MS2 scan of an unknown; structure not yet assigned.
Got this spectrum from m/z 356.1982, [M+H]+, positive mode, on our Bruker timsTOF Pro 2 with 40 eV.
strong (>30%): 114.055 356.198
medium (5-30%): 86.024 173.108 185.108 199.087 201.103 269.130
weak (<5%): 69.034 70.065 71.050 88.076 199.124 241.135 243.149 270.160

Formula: C20H25N3O3
Groups: amide; alcohol; benzene ring; pyrrolidine; pyrazole
Smiles: Cc1nn(-c2ccccc2)c(C)c1C1OCCC1C(=O)N1CCC(O)C1
